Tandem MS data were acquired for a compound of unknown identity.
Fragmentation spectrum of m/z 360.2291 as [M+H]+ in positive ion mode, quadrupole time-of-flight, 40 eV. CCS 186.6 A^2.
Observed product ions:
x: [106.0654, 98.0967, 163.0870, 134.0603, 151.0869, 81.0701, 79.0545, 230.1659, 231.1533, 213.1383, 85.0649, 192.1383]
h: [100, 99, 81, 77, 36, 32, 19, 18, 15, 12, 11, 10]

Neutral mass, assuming [M+H]+: 360.2291 - 1.0073 = 359.2218 Da.
Of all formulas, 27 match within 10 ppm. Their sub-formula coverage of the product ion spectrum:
C13H29N9OS +0.7 ppm, 96%
C20H29N3O3 +2.6 ppm, 97%
C13H26FN9O2 +6.9 ppm, 97%
C15H27F2N7O -7.5 ppm, 94%
C18H28F3N3O +9.4 ppm, 94%
Equal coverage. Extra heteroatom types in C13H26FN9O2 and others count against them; C20H29N3O3 stands (+2.6 ppm, RDBE 8).
The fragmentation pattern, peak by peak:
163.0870 C9H11N2O+, loss of C11H19NO2
151.0869 C8H11N2O+, loss of C12H19NO2
134.0603 C8H8NO+, loss of C12H22N2O2
106.0654 C7H8N+, loss of C13H22N2O3
98.0967 C6H12N+, loss of C14H18N2O3
Q: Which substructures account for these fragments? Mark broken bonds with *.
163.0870 *CN(*)C(=O)c1cccc(CC)n1
151.0869 *N(*)C(=O)c1cccc(CC)n1
134.0603 *C(=O)c1cccc(CC)n1
106.0654 *c1cccc(CC)n1
It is N-[1-(6-ethylpyridine-2-carbonyl)-2,2-dimethylpyrrolidin-3-yl]-2-(1-hydroxyethyl)cyclopropane-1-carboxamide, C20H29N3O3; SMILES string CCc1cccc(C(=O)N2CCC(NC(=O)C3CC3C(C)O)C2(C)C)n1.
